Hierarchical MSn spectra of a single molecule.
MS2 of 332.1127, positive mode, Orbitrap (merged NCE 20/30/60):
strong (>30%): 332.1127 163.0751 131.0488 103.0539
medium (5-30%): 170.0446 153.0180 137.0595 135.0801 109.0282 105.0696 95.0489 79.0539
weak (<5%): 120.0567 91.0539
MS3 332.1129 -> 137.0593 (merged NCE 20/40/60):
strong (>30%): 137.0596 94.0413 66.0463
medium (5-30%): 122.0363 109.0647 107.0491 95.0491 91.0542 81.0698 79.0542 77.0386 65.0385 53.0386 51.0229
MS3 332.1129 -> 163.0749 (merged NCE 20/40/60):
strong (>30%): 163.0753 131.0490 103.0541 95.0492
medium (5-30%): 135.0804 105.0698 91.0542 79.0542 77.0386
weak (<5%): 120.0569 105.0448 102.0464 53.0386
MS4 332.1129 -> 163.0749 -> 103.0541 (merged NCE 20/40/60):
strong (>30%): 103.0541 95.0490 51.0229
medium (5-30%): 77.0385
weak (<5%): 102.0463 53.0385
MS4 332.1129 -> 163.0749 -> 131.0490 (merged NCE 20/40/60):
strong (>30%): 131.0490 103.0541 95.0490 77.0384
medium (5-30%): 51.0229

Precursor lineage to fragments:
C17H18NO6+ -(C9H9NO4)-> C8H9O2+
C17H18NO6+ -(C7H7NO4)-> C10H11O2+ -(C2H4O2)-> C8H7+
C17H18NO6+ -(C7H7NO4)-> C10H11O2+ -(CH4O)-> C9H7O+
Q: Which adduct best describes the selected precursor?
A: [M+H]+
Q: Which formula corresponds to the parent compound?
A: C17H17NO6
Q: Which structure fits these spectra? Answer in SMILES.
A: COc1cccc2c1OCC(NC(=O)c1cc(C)c(C(=O)O)o1)C2
